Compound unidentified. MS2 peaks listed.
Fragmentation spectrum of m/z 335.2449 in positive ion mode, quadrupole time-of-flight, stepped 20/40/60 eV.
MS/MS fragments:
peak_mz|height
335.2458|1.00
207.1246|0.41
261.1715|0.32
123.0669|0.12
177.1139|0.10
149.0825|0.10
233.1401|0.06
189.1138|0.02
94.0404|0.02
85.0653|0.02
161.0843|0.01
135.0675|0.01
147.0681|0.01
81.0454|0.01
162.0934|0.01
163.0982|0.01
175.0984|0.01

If [M+H]+ is correct, the neutral compound is 335.2449 - 1.0073 = 334.2376 Da.
Note: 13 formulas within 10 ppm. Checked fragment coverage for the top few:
C18H30N4O2 +2.2 ppm, 99%
C16H35N2O3P -2.7 ppm, 99%
C17H35ClN2O2 -3.2 ppm, 99%
C13H31ClN8 +4.8 ppm, 68%
C17H34O6 +6.2 ppm, 94%
Rather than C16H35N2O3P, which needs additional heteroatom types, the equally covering C18H30N4O2 is selected (+2.2 ppm, RDBE 6).
MS2 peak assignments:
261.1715 C14H21N4O+, loss of C4H10O
233.1401 C12H17N4O+, loss of C6H14O
207.1246 C10H15N4O+, loss of C8H16O
177.1139 C9H13N4+, loss of C9H18O2
149.0825 C7H9N4+, loss of C11H22O2
123.0669 C5H7N4+, loss of C13H24O2
Annotation: CC(C)COC1CCN(c2nccc(NC3CCCOC3)n2)CC1, C18H30N4O2
